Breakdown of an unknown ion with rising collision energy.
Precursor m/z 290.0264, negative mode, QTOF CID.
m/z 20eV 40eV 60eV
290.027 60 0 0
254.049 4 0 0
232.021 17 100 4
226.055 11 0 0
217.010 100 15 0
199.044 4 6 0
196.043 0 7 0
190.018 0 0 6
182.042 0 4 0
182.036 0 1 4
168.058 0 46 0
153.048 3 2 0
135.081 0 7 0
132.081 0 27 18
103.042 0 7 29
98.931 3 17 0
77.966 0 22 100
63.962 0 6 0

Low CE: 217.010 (C9H10ClO2S-) most intense. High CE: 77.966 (NO2S-) most intense.
Adduct	[M-H]-
Fragments	232.021 C9H11ClNO2S-; 226.055 C10H12NO3S-; 217.010 C9H10ClO2S-; 77.966 NO2S-
Formula	C11H14ClNO4S
Smiles	CCCc1ccc(Cl)c(S(=O)(=O)NCC(=O)O)c1
